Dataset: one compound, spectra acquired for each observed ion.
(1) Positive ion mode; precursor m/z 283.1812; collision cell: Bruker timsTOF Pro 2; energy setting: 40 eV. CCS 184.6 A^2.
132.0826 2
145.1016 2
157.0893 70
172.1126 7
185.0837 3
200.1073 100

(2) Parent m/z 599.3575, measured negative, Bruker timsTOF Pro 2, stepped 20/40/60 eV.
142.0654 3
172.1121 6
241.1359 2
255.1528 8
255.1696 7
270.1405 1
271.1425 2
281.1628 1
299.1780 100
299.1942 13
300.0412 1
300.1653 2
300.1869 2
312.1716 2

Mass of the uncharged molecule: 300.1845 from 283.1812 as [M+H-H2O]+; 300.1824 from 599.3575 as [2M-H]-.
1. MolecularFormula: C18H24N2O2
2. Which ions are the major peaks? from the [2M-H]- precursor, 299.1780 C18H23N2O2-; 255.1528 C16H19N2O-; 172.1121 C12H14N-
3. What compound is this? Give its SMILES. CC(O)C1(NC(=O)c2cc3cc(C(C)(C)C)ccc3[nH]2)CC1
